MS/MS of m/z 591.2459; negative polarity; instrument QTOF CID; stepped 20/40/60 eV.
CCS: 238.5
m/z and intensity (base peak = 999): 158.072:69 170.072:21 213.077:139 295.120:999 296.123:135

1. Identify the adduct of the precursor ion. [2M-H]-
2. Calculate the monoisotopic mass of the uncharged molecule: 296.1273
3. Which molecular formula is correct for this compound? C16H16N4O2
4. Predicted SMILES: c1(-c2n[nH]c(CCNC(=O)c3occc3C)n2)ccccc1
